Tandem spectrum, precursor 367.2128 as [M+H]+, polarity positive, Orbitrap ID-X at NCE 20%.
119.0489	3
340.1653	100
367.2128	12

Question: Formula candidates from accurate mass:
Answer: C21H26N4O2 (-0.1 ppm), C13H30N6O4S (+1.6 ppm), C18H35FO2S2 (-2.0 ppm), C16H27ClN8 (+2.2 ppm); 20 CHNOPSFCl formulas within 5 ppm
Question: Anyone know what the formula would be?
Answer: C21H26N4O2
Question: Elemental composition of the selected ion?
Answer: C21H27N4O2+
Question: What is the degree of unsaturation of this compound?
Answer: 11
Question: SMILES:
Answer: CCNC(=O)c1ccc(NCc2cccc(C(=O)N3CCCCC3)c2)nc1
